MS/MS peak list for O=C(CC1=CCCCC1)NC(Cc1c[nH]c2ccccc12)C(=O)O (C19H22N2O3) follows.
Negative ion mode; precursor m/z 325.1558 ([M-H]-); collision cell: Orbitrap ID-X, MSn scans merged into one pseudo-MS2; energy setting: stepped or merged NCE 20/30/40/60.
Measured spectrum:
72.0090:7% <C2H2NO2->
74.0246:42% <C2H4NO2->
116.0505:80% <C8H6N->
142.0661:28% <C10H8N->
159.0928:29% <C10H11N2->
186.0560:6% <C11H8NO2->
203.0824:100% <C11H11N2O2->
325.1552:36% <C19H21N2O3->
